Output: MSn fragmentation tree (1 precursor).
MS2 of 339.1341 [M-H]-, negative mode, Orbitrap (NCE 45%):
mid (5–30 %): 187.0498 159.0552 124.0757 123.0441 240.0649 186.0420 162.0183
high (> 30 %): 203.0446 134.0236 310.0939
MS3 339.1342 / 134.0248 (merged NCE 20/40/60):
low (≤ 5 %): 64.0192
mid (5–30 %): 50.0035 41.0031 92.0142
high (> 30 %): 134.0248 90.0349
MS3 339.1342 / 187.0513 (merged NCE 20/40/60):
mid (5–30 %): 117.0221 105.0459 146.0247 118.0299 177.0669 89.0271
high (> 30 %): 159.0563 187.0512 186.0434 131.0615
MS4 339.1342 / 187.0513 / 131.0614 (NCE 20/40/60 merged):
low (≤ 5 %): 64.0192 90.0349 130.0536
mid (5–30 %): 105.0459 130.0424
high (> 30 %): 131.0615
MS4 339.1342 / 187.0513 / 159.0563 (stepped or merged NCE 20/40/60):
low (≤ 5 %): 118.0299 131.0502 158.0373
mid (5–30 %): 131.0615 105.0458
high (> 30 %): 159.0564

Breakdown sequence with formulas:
C19H19N2O4-, minus C9H12O2 gives C10H7N2O2-, minus C2O2 gives C8H7N2-
C19H19N2O4-, minus C9H12O2 gives C10H7N2O2-, minus CO gives C9H7N2O-
1. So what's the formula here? C19H20N2O4
2. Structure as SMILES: CCOc1ccc(-c2n[nH]c(C)c2Oc2cccc(OC)c2)c(O)c1
